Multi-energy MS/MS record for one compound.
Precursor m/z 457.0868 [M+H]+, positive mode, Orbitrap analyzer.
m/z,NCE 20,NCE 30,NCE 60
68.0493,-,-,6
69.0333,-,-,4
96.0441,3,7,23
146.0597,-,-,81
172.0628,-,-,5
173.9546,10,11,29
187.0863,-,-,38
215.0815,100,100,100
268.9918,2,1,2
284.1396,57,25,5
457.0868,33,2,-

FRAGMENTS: 284.1396 C16H18N3O2+; 215.0815 C12H11N2O2+; 187.0863 C11H11N2O+; 173.9546 C5H5BrNO+; 146.0597 C9H8NO+; 96.0441 C5H6NO+
FORMULA: C21H21BrN4O3
SMILES: COc1cccc(-c2cc(C(=O)N3CCC(Oc4ncccc4Br)C3)n(C)n2)c1
